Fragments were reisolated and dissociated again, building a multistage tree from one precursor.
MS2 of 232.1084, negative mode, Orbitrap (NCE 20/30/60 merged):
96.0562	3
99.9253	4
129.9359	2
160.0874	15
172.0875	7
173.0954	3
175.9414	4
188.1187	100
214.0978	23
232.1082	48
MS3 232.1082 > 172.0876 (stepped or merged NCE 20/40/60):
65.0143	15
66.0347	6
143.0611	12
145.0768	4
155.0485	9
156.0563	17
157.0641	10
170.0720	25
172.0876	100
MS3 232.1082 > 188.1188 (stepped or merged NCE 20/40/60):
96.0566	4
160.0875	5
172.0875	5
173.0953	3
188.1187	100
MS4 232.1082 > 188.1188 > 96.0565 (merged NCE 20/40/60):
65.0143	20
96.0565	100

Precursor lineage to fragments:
C12H14N3O2- -(C2H4O2)-> C10H10N3-
C12H14N3O2- -(CO2)-> C11H14N3-
Which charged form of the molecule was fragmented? [M-H]-
Composition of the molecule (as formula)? C12H15N3O2
Identify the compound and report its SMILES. Cc1cc2nc(C)c(CCC(=O)O)c(C)n2n1
